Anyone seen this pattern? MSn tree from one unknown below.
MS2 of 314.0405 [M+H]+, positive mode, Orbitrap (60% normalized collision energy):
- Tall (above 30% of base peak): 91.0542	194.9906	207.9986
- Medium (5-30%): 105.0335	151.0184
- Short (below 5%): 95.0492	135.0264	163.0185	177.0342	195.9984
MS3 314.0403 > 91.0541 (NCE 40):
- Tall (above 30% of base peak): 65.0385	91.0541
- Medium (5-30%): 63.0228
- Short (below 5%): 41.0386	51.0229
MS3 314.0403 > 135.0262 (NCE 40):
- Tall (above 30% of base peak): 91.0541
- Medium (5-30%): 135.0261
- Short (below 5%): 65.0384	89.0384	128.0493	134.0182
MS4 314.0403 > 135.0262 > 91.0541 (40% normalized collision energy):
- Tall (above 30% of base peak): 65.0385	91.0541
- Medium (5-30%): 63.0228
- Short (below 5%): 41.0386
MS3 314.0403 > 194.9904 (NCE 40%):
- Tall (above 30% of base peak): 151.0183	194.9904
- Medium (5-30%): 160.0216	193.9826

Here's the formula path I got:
C17H13ClNOS+ -(C10H6ClNOS)-> C7H7+
C17H13ClNOS+ -(C9H6ClNO)-> C8H7S+ -(CS)-> C7H7+
FORMULA	C17H12ClNOS
SMILES	O=C(CSc1ccnc2cc(Cl)ccc12)c1ccccc1
NAME	2-[(7-chloro-4-quinolinyl)sulfanyl]-1-phenylethanone
